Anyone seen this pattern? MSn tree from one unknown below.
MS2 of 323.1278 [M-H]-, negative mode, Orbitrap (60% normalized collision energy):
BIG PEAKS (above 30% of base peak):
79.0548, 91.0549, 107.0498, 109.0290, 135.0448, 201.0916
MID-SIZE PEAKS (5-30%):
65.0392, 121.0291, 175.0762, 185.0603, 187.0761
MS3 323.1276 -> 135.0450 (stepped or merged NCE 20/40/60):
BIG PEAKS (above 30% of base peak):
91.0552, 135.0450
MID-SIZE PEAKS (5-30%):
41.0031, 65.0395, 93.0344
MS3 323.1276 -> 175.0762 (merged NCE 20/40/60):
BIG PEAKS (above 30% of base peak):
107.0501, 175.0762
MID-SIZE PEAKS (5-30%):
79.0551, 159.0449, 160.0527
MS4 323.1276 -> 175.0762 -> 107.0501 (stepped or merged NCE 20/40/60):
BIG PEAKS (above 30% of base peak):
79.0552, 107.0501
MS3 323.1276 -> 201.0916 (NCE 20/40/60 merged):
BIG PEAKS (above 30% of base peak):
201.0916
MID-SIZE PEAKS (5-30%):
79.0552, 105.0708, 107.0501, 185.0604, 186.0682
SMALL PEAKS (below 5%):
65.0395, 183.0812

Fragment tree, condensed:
C20H19O4- -(C12H12O2)-> C8H7O2-
C20H19O4- -(C9H8O2)-> C11H11O2- -(C4H4O)-> C7H7O-
C20H19O4- -(C7H6O2)-> C13H13O2-
Empirical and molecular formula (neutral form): C20H20O4
Metabolite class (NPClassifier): Shikimates and Phenylpropanoids / Isoflavonoids
Name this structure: Glabridin
Annotation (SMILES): CC1(C)C=Cc2c(ccc3c2OCC(c2ccc(O)cc2O)C3)O1
Most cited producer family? Fabaceae
